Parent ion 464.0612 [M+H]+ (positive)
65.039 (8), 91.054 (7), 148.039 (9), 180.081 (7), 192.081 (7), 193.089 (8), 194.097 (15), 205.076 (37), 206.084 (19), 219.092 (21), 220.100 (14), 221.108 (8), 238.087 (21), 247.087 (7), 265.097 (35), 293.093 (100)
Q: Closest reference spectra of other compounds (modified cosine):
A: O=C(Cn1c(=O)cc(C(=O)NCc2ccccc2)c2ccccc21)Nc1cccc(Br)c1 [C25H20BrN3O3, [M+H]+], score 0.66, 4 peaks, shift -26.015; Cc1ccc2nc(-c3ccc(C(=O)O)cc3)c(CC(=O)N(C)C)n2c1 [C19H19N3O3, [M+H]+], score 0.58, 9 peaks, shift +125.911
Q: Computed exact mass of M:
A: 463.0532
Q: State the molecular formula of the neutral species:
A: C23H18BrN3O3
Q: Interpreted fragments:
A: 293.093 C17H13N2O3+; 265.097 C16H13N2O2+; 238.087 C15H12NO2+; 220.100 C15H12N2+; 219.092 C15H11N2+; 206.084 C14H10N2+; 205.076 C14H9N2+; 194.097 C14H12N+
Q: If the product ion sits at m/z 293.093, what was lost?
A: C6H6BrN
Q: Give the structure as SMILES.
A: Cc1cc(C=C(C#N)C(=O)Nc2cccc(Br)c2)c(C)n1-c1ccc(C(=O)O)cc1
Q: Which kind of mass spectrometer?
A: Orbitrap ID-X, MSn scans merged into one pseudo-MS2
Q: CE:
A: NCE 20/30/40/60 merged
